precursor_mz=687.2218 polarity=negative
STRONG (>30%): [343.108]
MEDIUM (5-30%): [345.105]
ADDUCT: [2M-H]-
FORMULA: C16H17ClN6O
FRAGMENTS: 343.108 C16H16ClN6O-
INSTRUMENT: Bruker timsTOF Pro 2
COLLISION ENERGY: 40 eV
CCS: 266.6
